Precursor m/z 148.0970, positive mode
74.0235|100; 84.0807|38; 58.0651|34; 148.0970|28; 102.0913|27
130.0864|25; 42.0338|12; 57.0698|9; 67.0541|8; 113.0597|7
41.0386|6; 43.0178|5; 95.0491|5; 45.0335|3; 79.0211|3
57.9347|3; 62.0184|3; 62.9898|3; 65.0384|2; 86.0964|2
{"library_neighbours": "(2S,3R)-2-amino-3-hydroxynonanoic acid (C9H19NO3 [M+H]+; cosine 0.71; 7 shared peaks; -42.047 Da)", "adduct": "[M+H]+", "formula": "C6H13NO3", "rdbe": "1", "np_class": "Amino acids and Peptides; Small peptides", "smiles": "CC(O)C(C)C(N)C(=O)O", "name": "Hydroxyisoleucine", "instrument": "Orbitrap ID-X", "collision_energy": "merged NCE 15/20/60"}
